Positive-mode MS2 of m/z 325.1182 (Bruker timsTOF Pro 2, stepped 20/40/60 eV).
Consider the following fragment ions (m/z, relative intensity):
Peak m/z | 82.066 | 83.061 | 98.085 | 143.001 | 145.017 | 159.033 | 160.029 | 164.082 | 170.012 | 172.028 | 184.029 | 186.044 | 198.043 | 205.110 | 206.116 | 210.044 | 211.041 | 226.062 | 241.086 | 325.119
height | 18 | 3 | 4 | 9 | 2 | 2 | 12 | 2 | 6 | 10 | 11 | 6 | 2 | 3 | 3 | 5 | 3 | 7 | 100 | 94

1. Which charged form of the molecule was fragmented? [M+H]+
2. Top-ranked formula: C13H17ClN6O2
3. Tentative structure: COc1ncc(Cl)c(N2CCN(C)C(c3nc(C)no3)C2)n1
